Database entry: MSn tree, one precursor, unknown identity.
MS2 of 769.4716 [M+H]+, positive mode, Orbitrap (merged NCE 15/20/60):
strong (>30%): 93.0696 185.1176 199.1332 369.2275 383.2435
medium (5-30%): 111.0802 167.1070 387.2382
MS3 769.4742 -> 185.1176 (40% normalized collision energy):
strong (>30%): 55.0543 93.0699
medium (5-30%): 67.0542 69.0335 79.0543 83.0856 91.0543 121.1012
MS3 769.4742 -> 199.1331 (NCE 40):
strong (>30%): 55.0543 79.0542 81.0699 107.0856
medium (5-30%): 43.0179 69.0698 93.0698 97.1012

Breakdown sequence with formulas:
C41H69O13+ -(C31H52O10)-> C10H17O3+
C41H69O13+ -(C30H50O10)-> C11H19O3+
FORMULA: C41H68O13
SMILES: C(=O)(OC(C)CC1CCC(C(C)C(=O)O)O1)C(C)C1CCC(CC(C)OC(=O)C(C)C2CCC(CC(C)OC(=O)C(C)C3CCC(CC(O)CC)O3)O2)O1
